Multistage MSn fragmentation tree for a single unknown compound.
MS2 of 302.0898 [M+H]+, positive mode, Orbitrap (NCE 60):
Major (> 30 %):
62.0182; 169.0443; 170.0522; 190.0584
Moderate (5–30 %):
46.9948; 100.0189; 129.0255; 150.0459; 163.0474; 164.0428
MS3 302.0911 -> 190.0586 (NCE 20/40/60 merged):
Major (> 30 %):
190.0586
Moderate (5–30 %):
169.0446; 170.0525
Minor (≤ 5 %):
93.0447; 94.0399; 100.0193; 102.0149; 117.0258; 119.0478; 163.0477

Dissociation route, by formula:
C13H12F4N3O+ -(C6H5FO)-> C7H7F3N3+
{"formula": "C13H11F4N3O", "smiles": "c1cc(F)ccc1OCCNc1nccc(C(F)(F)F)n1"}
